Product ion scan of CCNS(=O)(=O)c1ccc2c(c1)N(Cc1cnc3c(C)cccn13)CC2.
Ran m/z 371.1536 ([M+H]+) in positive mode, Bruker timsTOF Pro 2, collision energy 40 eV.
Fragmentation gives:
130.066(3) C9H8N+
131.071(5) C9H9N+
133.077(35) C8H9N2+
145.077(86) C9H9N2+
146.084(100) C9H10N2+
239.086(54)
Collision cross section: 181.2
